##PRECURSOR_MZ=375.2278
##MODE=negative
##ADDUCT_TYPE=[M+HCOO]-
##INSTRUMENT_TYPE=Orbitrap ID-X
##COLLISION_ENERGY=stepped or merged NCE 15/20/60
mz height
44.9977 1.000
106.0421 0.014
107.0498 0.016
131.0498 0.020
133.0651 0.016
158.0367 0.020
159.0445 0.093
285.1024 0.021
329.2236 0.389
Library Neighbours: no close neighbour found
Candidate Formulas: C15H31ClN6 (-0.8 ppm), C13H27FN8O (+1.2 ppm), C10H28F2N8O2 (-2.2 ppm), C20H30N2O2 (-3.4 ppm); 7 CHNOPSFCl formulas within 5 ppm
Formula: C20H30N2O2
Neutral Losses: CH2O2 (formic acid from the adduct) to 329.2236
Smiles: CCN(CC)CC1CCN(C(=O)C2CC2c2cccc(O)c2)CC1
